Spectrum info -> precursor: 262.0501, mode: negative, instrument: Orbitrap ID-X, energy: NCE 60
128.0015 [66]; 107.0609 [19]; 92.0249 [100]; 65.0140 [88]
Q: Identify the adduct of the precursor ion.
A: [M-H]-
Q: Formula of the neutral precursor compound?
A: C11H10ClN5O
Q: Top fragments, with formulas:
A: 128.0015 C4H3ClN3-, 107.0609 C6H7N2-, 92.0249 C4H2N3-
Q: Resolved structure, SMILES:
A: c1(Cl)cncc(NC(=O)Nc2ccc(C)nc2)n1
